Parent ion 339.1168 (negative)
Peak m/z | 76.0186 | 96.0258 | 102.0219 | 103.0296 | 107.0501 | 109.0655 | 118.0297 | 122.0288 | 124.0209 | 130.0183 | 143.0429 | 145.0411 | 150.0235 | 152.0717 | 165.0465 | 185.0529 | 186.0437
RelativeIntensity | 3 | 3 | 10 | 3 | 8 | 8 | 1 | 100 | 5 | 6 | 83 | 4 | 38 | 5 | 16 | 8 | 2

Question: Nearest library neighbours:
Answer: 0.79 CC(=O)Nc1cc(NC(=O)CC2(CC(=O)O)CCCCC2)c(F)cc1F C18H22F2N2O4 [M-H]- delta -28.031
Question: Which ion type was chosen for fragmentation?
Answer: [M-H]-
Question: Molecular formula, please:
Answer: C16H18F2N2O4
Question: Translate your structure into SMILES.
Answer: CC(=O)Nc1cc(NC(=O)CC2(C(=O)O)CCCC2)c(F)cc1F
Question: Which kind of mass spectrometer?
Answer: Bruker timsTOF Pro 2
Question: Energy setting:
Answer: 60 eV
Question: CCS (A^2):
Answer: 179.1
